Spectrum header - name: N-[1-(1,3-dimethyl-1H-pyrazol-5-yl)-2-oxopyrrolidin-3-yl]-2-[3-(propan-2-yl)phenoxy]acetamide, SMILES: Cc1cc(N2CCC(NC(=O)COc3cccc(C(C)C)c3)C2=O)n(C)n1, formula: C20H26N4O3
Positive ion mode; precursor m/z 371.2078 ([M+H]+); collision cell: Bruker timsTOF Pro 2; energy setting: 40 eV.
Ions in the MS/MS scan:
strong (>30%): 124.0873 193.1090
medium (5-30%): 136.0876 138.0671 150.1034 152.1190 178.0987 191.1299 207.1251 221.1046 371.2094
weak (<5%): 236.1272
CCS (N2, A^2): 203.0
